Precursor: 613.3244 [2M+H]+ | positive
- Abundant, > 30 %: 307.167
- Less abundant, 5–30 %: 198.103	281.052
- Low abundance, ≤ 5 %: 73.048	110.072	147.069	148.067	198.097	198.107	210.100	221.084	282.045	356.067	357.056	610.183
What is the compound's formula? C17H18N6
What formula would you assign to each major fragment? 307.167 C17H19N6+; 198.103 C12H12N3+; 110.072 C5H8N3+
Any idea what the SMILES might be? CCc1nnc2n1CCN(c1ccnc(-c3ccccc3)n1)C2
MS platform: Bruker timsTOF Pro 2
Energy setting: stepped 20/40/60 eV
CCS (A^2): 232.3
